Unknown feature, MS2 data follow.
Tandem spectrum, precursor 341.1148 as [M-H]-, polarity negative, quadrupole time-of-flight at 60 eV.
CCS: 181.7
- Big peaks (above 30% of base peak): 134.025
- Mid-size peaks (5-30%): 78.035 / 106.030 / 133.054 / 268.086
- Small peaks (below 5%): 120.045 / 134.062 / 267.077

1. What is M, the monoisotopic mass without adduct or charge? 342.1216
2. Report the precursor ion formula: C18H17N2O5-
3. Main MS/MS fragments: 268.086 C15H12N2O3-; 134.025 C7H4NO2-; 133.054 C8H7NO-; 106.030 C6H4NO-; 78.035 C5H4N-
4. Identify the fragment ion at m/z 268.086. C15H12N2O3-
5. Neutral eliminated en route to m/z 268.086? C3H5O2
6. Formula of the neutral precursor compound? C18H18N2O5
7. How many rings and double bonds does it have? 11
8. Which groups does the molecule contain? carboxylic acid, amide, benzene ring, pyridine
9. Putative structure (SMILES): CN(C(=O)c1cc(C2CC2)[nH]c(=O)c1)c1ccc(OCC(=O)O)cc1
10. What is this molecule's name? 2-[4-(N-methyl-6-cyclopropyl-2-oxo-1,2-dihydropyridine-4-amido)phenoxy]acetic acid
